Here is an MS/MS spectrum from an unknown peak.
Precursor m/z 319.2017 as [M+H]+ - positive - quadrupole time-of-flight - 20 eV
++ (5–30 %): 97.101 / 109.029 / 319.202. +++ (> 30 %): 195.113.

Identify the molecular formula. C18H26N2O3. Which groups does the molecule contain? amide, piperazine, furan. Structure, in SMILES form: Cc1cc(C(=O)N2CCN(C(=O)CC3CCCCC3)CC2)co1.
